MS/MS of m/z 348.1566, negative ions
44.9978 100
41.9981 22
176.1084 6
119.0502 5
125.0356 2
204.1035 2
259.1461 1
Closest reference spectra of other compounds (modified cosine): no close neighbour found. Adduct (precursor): [M+HCOO]-. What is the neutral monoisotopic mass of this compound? 303.1583. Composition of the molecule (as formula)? C16H21N3O3. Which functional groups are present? amide, phenol, urea, benzene ring, piperidine. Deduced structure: NC(=O)NC1(C(=O)N2CCC(c3ccc(O)cc3)CC2)CC1. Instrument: Orbitrap ID-X. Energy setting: NCE 60.
